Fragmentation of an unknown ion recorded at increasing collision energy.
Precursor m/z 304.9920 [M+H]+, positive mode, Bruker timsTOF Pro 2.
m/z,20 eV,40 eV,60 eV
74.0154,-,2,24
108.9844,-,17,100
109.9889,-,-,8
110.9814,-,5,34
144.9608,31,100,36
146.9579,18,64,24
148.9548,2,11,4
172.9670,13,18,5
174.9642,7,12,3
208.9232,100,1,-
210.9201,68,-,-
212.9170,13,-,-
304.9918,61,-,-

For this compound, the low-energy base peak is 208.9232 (C6H3Cl2O2S+) and the high-energy base peak is 108.9844 (C6H2Cl+).
{"fragments": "208.9232 C6H3Cl2O2S+; 144.9608 C6H3Cl2+; 108.9844 C6H2Cl+; 74.0154 C6H2+", "formula": "C11H10Cl2N2O2S", "smiles": "n1(S(=O)(=O)c2ccc(Cl)c(Cl)c2)nc(C)cc1C", "name": "1-(3,4-dichlorobenzenesulfonyl)-3,5-dimethyl-1H-pyrazole"}
